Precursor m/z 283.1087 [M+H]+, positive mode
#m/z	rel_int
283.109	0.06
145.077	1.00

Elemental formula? C16H14N2O3. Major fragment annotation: 145.077 C9H9N2+. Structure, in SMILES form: Cc1cccn2cc(COC(=O)c3cccc(O)c3)nc12. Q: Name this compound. {8-methylimidazo[1,2-a]pyridin-2-yl}methyl 3-hydroxybenzoate. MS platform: Bruker timsTOF Pro 2. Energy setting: 20 eV.
